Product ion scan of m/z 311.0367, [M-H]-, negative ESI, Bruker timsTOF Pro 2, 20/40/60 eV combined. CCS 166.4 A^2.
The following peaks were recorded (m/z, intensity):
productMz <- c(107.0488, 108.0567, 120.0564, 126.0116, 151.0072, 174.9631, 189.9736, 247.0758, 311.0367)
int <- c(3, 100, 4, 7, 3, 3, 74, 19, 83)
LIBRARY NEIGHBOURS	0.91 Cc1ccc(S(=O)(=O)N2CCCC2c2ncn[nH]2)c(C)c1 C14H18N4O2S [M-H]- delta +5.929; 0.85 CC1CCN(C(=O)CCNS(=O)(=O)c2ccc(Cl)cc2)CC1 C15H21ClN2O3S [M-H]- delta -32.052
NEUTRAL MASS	312.0448
FORMULA	C12H13ClN4O2S
FRAGMENTS	189.9736 C6H5ClNO2S-, 120.0564 C6H6N3-, 108.0567 C5H6N3-
SMILES	C1CCN(S(=O)(=O)c2cccc(Cl)c2)C1c1nc[nH]n1
